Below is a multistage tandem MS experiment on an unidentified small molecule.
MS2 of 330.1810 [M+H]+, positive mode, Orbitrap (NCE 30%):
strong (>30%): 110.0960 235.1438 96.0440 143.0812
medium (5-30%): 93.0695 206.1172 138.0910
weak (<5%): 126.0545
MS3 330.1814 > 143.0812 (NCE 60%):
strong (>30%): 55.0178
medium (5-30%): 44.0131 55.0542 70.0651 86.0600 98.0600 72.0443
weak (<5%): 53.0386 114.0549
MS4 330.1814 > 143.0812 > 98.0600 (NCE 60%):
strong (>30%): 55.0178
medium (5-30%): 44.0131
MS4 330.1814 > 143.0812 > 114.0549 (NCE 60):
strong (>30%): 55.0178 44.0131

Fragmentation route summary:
C18H24N3O3+ -(C12H13NO)-> C6H11N2O2+ -(CH3NO)-> C5H8NO+
C18H24N3O3+ -(C12H13NO)-> C6H11N2O2+ -(CH3N)-> C5H8NO2+
Which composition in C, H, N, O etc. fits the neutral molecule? C18H23N3O3. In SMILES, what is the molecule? O=C1CCC(C(=O)N2C3CCC2CC(Oc2ccccn2)C3)CN1.
